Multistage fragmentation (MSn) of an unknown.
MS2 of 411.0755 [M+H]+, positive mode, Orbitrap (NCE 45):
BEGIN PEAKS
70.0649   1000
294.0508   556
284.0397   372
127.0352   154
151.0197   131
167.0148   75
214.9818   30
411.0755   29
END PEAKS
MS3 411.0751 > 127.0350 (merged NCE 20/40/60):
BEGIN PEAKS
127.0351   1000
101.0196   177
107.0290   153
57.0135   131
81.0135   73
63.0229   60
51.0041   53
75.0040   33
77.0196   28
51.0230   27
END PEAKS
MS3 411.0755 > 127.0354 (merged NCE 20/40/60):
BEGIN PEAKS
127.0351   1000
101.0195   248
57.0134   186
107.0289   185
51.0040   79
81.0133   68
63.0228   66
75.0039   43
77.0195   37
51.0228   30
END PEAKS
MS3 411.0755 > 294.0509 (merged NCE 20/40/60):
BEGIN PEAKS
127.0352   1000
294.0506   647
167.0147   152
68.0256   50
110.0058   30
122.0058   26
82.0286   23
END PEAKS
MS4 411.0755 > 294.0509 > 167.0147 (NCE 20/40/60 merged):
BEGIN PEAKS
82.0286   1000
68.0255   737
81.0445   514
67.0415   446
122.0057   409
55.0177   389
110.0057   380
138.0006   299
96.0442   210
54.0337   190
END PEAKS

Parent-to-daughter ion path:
C17H17F2N4O2S2+ -(C10H12N4O2S2)-> C7H5F2+
C17H17F2N4O2S2+ -(C10H12N4O2S2)-> C7H5F2+
Elemental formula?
C17H16F2N4O2S2
Molecular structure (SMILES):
O=S(=O)(c1cccn2c(SCc3cc(F)cc(F)c3)nnc12)N1CCCC1
Compound:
1-[(3-{[(3,5-DIFLUOROPHENYL)METHYL]SULFANYL}-[1,2,4]TRIAZOLO[4,3-A]PYRIDIN-8-YL)SULFONYL]PYRROLIDINE
